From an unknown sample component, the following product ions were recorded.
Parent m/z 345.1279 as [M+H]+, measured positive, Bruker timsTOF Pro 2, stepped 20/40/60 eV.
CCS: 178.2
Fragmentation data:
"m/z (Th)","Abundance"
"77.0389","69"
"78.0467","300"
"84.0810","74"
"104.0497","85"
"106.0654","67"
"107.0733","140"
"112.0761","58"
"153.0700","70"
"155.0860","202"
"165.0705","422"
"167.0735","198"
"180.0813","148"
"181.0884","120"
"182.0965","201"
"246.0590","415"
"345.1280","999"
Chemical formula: C18H20N2O3S. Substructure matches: lactam; aniline nitrogen; sulfonamide; benzene ring. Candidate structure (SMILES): O=C1CCCCN1Cc1cccc(NS(=O)(=O)c2ccccc2)c1. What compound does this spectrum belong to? N-{3-[(2-oxopiperidin-1-yl)methyl]phenyl}benzenesulfonamide.
